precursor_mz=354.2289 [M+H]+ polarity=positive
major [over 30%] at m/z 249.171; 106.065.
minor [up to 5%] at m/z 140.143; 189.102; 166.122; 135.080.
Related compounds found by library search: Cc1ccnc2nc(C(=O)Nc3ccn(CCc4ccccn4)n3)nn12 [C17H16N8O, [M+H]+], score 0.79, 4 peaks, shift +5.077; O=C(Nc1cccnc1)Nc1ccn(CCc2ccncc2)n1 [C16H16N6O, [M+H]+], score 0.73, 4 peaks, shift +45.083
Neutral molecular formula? C20H27N5O
Annotated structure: CC1CCN(C(=O)Nc2ccn(CCc3ccncc3)n2)CC12CCC2
Instrument: Orbitrap ID-X
Collision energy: 20% (normalized)
